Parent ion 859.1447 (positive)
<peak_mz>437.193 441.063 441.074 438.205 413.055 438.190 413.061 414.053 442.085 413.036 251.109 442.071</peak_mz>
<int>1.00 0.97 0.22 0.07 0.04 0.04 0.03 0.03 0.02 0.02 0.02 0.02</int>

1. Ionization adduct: [2M+Na]+
2. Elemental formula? C18H18N4O4S2
3. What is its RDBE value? 12
4. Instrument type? Bruker timsTOF Pro 2
5. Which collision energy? 20/40/60 eV combined
